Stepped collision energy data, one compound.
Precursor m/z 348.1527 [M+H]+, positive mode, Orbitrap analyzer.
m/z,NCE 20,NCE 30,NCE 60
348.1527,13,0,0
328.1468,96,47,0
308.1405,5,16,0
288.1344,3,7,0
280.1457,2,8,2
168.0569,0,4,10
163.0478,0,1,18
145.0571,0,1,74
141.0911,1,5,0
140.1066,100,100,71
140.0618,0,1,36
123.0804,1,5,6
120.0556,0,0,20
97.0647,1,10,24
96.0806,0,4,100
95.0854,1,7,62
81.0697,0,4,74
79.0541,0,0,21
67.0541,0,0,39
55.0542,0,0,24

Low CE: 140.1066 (C8H14NO+) most intense. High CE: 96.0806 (C6H10N+) most intense.
- List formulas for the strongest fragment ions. 328.1468 C15H20F2N3O3+; 308.1405 C15H19FN3O3+; 168.0569 C7H7FN3O+; 163.0478 C6H6F3N2+; 145.0571 C6H7F2N2+; 140.1066 C8H14NO+; 120.0556 C6H6N3+; 97.0647 C6H9O+
- Which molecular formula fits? C15H20F3N3O3
- Structure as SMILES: Cn1cc(CC(=O)N2CCCC(CCC(=O)O)C2)c(C(F)(F)F)n1
